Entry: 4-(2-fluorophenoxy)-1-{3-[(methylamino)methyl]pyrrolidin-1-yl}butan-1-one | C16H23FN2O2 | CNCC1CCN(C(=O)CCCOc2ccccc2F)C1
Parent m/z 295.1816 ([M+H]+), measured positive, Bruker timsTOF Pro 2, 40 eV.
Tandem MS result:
69.0339	14	C4H5O+
70.0653	6	C4H8N+
71.0492	7	C4H7O+
82.0650	5	C5H8N+
84.0811	100	C5H10N+
96.0815	3	C6H10N+
98.0603	2	C5H8NO+
98.0966	9	C6H12N+
113.1073	6	C6H13N2+
115.1234	48	C6H15N2+
125.0399	15	C7H6FO+
139.0560	8	C8H8FO+
140.1072	5	C8H14NO+
152.1062	2	C9H14NO+
154.1230	3	C9H16NO+
183.1500	25	C10H19N2O+
CCS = 161.2
